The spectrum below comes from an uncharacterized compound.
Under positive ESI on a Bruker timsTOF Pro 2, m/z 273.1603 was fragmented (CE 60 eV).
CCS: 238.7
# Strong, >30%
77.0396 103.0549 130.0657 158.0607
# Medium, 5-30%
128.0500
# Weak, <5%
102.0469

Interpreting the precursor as [M+H]+ gives M = 273.1603 - 1.0073, i.e. 272.1530 Da.
My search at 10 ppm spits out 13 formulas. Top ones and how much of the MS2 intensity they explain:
C8H22ClFN6O +0.9 ppm, 31%
C7H22FN6O2P +1.6 ppm, 88%
C16H20N2O2 +2.0 ppm, 88%
C9H17FN8O +7.7 ppm, 53%
Tie-break: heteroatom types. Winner C16H20N2O2 (+2.0 ppm, RDBE 8); runner-up C7H22FN6O2P needs more element kinds.
Peak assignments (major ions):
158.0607 C10H8NO+, loss of C6H13NO
130.0657 C9H8N+, loss of C7H13NO2; indolylmethyl (quinolinium)
128.0500 C9H6N+, loss of C7H15NO2
77.0396 C6H5+, loss of C10H16N2O2; phenyl
We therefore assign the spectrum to C1OCC1(CC)CNC(=O)c1cn(C)c2ccccc12, a compound of formula C16H20N2O2.
